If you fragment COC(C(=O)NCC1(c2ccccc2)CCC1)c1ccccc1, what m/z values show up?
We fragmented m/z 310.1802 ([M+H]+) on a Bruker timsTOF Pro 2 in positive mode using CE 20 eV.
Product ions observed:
84.081;2 (C5H10N+)
91.055;3 (C7H7+)
106.066;5 (C7H8N+)
145.102;5 (C11H13+)
167.086;4
233.134;4
250.160;100 (C18H20N+)
278.155;17 (C19H20NO+)
CCS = 170.5
